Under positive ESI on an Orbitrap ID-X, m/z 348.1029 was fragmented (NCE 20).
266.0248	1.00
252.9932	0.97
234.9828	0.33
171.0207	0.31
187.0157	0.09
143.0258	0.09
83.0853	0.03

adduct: [M+H]+
formula: C15H22ClNO4S
fragments: 266.0248 C9H13ClNO4S+; 234.9828 C8H8ClO4S+; 171.0207 C8H8ClO2+; 143.0258 C7H8ClO+
rdbe: 5
smiles: COc1cc(S(=O)(=O)N(C)C2CCCCC2)c(OC)cc1Cl
